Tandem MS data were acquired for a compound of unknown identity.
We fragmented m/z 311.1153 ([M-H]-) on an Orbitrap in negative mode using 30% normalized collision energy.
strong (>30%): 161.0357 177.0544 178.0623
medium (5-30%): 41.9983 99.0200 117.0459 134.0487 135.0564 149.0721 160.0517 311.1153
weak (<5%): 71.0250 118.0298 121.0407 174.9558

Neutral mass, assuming [M-H]-: 311.1153 + 1.0073 = 312.1226 Da.
The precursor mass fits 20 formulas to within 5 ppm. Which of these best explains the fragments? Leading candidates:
C16H16N4O3 +1.1 ppm, 99%
C13H17FN4O4 -2.6 ppm, 99%
C14H21N2O4P -4.2 ppm, 51%
C10H17N8O2P +4.4 ppm, 99%
C15H21ClN2O3 -4.8 ppm, 51%
Candidate C16H16N4O3 preferred (+1.1 ppm, RDBE 11); candidates such as C13H17FN4O4 achieve the same coverage only with more heteroatom kinds.
How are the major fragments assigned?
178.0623 C8H8N3O2-, loss of C8H7NO
177.0544 C8H7N3O2-, loss of C8H8NO
161.0357 C8H5N2O2-, loss of C8H10N2O
99.0200 C3H3N2O2-, loss of C13H12N2O
41.9983 CNO-, loss of C15H15N3O2; cyanate
Spectrum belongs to N-{2-[2-(4-methoxybenzylidene)hydrazino]-2-oxoethyl}isonicotinamide (C16H16N4O3); structure given as COc1ccc(C=NNC(=O)CNC(=O)c2ccncc2)cc1.
